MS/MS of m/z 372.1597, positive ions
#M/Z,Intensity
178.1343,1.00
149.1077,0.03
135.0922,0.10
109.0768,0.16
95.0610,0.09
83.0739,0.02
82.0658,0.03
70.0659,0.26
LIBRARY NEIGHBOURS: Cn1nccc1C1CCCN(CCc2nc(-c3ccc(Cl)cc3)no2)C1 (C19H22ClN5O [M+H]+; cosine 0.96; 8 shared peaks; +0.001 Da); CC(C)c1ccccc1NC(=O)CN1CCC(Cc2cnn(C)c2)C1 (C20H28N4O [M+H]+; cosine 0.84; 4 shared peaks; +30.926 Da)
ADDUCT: [M+H]+
CANDIDATE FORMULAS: C9H22F5N7OS (-0.7 ppm), C19H22ClN5O (+3.1 ppm), C14H27F2N3O2S2 (+3.1 ppm); 74 CHNOPSFCl formulas within 10 ppm
FORMULA: C19H22ClN5O
FRAGMENTS: 178.1343 C10H16N3+, 109.0768 C6H9N2+, 70.0659 C4H8N+
RDBE: 11
SMILES: Cn1nccc1C1CCCN(CCc2nc(-c3cccc(Cl)c3)no2)C1
INSTRUMENT: Bruker timsTOF Pro 2
COLLISION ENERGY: 40 eV
CCS: 190.5
